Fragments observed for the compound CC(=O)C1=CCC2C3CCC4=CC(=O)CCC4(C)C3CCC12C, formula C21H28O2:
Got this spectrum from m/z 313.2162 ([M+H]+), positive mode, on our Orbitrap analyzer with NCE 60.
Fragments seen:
mz | 43.0179 | 79.0541 | 81.0698 | 97.0647 | 105.0700 | 109.0648
Relative intensity | 19 | 23 | 21 | 99 | 13 | 100
ion | C2H3O+ | C6H7+ | C6H9+ | C6H9O+ | C8H9+ | C7H9O+
